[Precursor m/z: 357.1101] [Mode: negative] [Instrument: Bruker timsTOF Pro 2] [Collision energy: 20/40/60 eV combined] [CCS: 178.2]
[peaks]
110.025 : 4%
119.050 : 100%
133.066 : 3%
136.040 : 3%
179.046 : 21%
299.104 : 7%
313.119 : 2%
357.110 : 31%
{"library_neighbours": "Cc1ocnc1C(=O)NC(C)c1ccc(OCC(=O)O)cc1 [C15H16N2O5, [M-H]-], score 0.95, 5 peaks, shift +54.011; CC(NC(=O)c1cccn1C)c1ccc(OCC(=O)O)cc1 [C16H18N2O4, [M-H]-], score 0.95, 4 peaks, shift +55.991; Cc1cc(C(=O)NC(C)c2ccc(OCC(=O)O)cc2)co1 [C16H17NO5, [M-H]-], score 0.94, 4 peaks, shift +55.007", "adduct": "[M-H]-", "candidate_formulas": "C24H16F2O (+1.3 ppm), C16H23O7P (-2.1 ppm), C18H18N2O6 (+2.5 ppm), C12H19FN8S2 (+4.4 ppm), C15H28ClFO2S2 (-8.2 ppm); 97 CHNOPSFCl formulas within 10 ppm", "formula": "C18H18N2O6", "fragments": "299.104 C16H15N2O4-; 179.046 C8H7N2O3-; 119.050 C8H7O-", "smiles": "CC(NC(=O)c1ccc2c(n1)OCCO2)c1ccc(OCC(=O)O)cc1"}
